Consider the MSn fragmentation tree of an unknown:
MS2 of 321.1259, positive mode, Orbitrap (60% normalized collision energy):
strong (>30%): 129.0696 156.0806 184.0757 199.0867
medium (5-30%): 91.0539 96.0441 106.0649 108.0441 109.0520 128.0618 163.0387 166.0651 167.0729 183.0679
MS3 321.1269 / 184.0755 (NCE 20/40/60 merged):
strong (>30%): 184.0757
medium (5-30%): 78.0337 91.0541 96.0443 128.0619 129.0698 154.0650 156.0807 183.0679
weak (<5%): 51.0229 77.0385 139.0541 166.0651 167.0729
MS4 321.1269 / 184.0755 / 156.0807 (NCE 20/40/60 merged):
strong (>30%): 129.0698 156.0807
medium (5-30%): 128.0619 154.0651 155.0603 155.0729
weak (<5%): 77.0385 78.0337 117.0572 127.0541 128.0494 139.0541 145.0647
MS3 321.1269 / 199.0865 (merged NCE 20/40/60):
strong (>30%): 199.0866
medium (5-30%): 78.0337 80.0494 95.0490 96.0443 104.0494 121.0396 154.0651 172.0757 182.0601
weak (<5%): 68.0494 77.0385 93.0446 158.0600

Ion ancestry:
C16H21N2O3S+, minus C4H11NO2S gives C12H10NO+, minus CO gives C11H10N+
C16H21N2O3S+, minus C4H10O2S gives C12H11N2O+
1. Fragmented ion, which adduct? [M+H]+
2. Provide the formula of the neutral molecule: C16H20N2O3S
3. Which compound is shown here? N-METHYL-N-[(2-PHENOXYPYRIDIN-3-YL)METHYL]PROPANE-1-SULFONAMIDE
4. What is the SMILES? CCCS(=O)(=O)N(C)Cc1cccnc1Oc1ccccc1
